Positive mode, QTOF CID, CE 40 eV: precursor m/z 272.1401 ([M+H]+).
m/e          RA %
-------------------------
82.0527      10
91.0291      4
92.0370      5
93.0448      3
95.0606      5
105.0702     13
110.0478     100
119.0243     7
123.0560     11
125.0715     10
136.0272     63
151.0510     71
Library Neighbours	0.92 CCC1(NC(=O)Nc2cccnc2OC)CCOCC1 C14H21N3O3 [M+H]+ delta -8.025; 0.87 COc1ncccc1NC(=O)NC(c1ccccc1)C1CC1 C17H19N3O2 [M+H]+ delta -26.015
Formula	C15H17N3O2
Fragments	151.0510 C7H7N2O2+; 136.0272 C6H4N2O2+; 110.0478 C5H6N2O+
Smiles	c1ccnc(OC)c1NC(=O)NC(C)c1ccccc1
Name	3-(2-methoxypyridin-3-yl)-1-(1-phenylethyl)urea
